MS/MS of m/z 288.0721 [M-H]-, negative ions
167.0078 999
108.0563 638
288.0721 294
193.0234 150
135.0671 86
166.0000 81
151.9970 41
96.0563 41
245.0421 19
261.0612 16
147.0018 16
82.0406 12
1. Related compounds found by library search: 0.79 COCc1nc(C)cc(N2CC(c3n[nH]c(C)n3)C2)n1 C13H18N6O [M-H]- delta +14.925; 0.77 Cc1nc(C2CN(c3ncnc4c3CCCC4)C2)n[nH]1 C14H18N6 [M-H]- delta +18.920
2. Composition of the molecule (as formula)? C13H12FN5S
3. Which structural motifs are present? benzene ring, thiazole, aryl fluoride
4. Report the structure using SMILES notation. Cc1nc(C2CN(c3nc4cccc(F)c4s3)C2)n[nH]1
5. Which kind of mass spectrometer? Orbitrap ID-X
6. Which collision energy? NCE 30%
